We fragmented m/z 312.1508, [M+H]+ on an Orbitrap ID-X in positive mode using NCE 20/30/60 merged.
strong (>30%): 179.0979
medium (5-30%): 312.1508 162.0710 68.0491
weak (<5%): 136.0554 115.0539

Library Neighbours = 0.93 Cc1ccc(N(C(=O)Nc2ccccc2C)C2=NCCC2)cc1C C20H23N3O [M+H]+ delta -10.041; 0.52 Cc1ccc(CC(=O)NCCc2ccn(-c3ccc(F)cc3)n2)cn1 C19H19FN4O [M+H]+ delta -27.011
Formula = C18H18FN3O
Precursor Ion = C18H19FN3O+
Fragments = 179.0979 C10H12FN2+, 162.0710 C10H9FN+, 68.0491 C4H6N+
Rdbe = 11
Smiles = c1ccc(F)cc1N(C(=O)Nc1cccc(C)c1)C1=NCCC1
